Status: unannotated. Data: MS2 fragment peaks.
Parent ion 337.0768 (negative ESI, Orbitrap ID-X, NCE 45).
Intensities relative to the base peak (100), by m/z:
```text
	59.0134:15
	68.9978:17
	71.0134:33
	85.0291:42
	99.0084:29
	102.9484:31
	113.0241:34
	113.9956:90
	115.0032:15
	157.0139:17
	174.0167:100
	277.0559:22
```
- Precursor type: [M-H]-
- MONOISOTOPIC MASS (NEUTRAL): 338.0849
- Annotate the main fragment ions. 174.0167 C6H6O6-, 113.9956 C4H2O4-, 85.0291 C4H5O2-
- Ion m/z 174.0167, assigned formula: C6H6O6-
- Which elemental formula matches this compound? C12H18O11
- Ontology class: Lipids and lipid-like molecules > Fatty Acyls > Fatty acyl glycosides
- Natural-product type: Carbohydrates > Saccharides
- Suggested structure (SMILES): O=C1OC(C(O)CO)C(O)=C1OC1OC(CO)C(O)C(O)C1O
- Identify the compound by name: ascorbyl glucoside
